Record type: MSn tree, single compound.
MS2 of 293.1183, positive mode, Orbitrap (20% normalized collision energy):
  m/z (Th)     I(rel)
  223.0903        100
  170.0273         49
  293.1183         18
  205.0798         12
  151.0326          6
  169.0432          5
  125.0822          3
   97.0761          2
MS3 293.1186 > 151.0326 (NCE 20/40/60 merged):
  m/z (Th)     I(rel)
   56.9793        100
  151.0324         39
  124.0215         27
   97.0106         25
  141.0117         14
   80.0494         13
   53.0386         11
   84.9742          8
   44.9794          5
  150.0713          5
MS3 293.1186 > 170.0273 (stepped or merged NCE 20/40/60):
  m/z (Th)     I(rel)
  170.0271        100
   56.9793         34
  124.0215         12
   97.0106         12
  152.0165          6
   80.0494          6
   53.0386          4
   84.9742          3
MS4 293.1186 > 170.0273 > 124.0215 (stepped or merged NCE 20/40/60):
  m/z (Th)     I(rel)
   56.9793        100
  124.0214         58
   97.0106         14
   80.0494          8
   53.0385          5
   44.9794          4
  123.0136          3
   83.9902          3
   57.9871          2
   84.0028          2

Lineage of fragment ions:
C12H17N6OS+ -(C5H10N4O)-> C7H7N2S+
Ion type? [M+H]+
Which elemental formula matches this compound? C12H16N6OS
Output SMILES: CC(C)C(NC(=O)c1csc(C2CC2)n1)c1nn[nH]n1
